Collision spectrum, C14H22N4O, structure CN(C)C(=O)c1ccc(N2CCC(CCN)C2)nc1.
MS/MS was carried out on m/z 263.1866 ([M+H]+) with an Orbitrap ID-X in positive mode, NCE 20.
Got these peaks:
HIGH, over 30%	98.0964 [C6H12N+], 218.1289 [C12H16N3O+], 246.1602 [C14H20N3O+], 263.1868 [C14H23N4O+]
LOW, up to 5%	166.0977 [C8H12N3O+], 178.0977 [C9H12N3O+]
